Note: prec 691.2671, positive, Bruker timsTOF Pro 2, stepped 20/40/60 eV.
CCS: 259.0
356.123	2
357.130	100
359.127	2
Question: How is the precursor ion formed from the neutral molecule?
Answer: [2M+Na]+
Question: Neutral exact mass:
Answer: 334.1385
Question: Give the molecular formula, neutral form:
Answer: C14H26N2O3S2
